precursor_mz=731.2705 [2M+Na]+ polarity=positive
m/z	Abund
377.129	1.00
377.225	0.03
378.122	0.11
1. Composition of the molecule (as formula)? C15H17F3N6O
2. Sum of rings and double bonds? 9
3. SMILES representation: Nc1ccc(C2CCCN2C(=O)c2cnn(CCC(F)(F)F)c2)nn1
4. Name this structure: 6-{1-[1-(3,3,3-trifluoropropyl)-1H-pyrazole-4-carbonyl]pyrrolidin-2-yl}pyridazin-3-amine
5. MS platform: Bruker timsTOF Pro 2
6. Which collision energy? 60 eV
7. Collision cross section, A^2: 258.8
